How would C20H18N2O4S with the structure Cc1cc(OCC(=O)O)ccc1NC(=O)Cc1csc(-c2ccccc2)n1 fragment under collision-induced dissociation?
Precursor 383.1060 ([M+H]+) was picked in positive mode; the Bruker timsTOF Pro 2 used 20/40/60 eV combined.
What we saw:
#Peak m/z, rel_int
383.1064, 62
365.0955, 11
202.0323, 14
182.0815, 7
176.0351, 6
174.0375, 100
136.0759, 2
104.0496, 14
70.9952, 16
CCS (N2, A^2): 197.1
